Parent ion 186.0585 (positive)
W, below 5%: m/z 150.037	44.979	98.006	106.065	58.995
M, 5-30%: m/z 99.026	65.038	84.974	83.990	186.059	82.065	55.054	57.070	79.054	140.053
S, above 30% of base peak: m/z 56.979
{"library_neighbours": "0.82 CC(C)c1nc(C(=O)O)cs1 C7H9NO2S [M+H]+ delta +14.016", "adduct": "[M+H]+", "candidate_formulas": "C6H5F2N5 (-0.4 ppm), C8H11NO2S (+0.9 ppm)", "formula": "C8H11NO2S", "fragments": "140.053 C7H10NS+; 83.990 C3H2NS+; 57.070 C4H9+; 55.054 C4H7+", "smiles": "CC(C)Cc1nc(C(=O)O)cs1", "instrument": "Orbitrap ID-X", "collision_energy": "NCE 60"}
